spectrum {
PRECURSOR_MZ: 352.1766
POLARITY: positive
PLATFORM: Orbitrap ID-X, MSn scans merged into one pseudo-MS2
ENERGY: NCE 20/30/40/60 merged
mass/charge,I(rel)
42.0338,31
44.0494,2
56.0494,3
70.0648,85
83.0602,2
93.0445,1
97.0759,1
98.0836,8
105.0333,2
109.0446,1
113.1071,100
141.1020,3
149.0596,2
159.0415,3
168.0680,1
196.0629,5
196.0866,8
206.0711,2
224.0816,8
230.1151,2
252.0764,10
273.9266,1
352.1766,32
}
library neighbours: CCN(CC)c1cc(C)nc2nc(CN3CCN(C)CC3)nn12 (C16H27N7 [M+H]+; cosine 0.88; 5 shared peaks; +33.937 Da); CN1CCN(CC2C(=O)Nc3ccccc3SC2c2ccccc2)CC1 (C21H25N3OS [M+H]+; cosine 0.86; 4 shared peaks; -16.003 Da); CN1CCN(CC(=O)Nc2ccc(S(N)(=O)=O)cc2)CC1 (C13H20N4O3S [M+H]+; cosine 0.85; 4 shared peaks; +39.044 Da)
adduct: [M+H]+
formula: C19H21N5O2
smiles: CN1CCN(CC(=O)N2c3ccccc3C(=O)Nc3cccnc32)CC1
name: pirenzepine
